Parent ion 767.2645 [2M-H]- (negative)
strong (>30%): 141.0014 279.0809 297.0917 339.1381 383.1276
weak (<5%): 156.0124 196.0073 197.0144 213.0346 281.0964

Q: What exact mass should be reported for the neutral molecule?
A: 384.1355
Q: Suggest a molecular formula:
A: C17H24N2O6S
Q: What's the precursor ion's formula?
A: C34H47N4O12S2-
Q: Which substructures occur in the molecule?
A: carboxylic acid, amide, sulfonamide, benzene ring, piperidine
Q: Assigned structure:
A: CC(C)OC1CCN(C(=O)CNS(=O)(=O)c2ccc(C(=O)O)cc2)CC1
Q: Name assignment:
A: 4-({2-oxo-2-[4-(propan-2-yloxy)piperidin-1-yl]ethyl}sulfamoyl)benzoic acid
Q: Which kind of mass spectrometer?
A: Bruker timsTOF Pro 2
Q: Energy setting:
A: 60 eV
Q: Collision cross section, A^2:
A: 262.9
